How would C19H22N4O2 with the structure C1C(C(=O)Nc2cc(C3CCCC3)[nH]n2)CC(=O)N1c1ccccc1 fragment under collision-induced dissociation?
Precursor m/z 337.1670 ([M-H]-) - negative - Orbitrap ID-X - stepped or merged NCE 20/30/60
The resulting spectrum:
92.050 4
146.061 2
150.103 31
176.082 16
186.055 3
186.103 6
188.119 8
204.113 16
232.108 100
244.109 3
337.166 28
